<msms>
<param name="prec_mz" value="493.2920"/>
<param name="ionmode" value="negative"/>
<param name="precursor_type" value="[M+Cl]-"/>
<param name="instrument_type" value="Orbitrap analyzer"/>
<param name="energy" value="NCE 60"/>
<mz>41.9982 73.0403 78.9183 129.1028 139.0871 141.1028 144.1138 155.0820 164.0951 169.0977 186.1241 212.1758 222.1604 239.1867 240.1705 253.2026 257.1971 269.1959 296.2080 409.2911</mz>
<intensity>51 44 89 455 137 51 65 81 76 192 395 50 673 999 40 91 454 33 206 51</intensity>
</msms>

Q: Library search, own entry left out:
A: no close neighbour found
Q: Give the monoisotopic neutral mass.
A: 458.3217
Q: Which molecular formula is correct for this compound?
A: C21H42N6O5
Q: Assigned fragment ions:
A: 257.1971 C12H25N4O2-, 239.1867 C12H23N4O-, 222.1604 C12H20N3O-, 186.1241 C8H16N3O2-, 129.1028 C6H13N2O-
Q: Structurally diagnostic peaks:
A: 41.9982 = cyanate
Q: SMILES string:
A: CC(C)CC(N)C(=O)NC(CO)C(=O)NC(CCCCN)C(=O)NC(CC(C)C)C(N)=O
Q: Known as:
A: LSKL, Inhibitor of Thrombospondin (TSP-1)
